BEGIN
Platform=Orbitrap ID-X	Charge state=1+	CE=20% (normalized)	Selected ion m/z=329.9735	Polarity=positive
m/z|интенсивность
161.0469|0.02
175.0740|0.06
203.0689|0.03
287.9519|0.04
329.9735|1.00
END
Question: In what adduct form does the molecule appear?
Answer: [M+H]+
Question: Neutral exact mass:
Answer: 328.9661
Question: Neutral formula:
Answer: C10H8IN3O2
Question: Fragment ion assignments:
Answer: 203.0689 C10H9N3O2+; 175.0740 C9H9N3O+
Question: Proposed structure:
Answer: Nc1nc(Oc2ccc(I)cc2)cc(=O)[nH]1
Question: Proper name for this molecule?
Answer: 2-amino-6-(4-iodophenoxy)-4-pyrimidinol
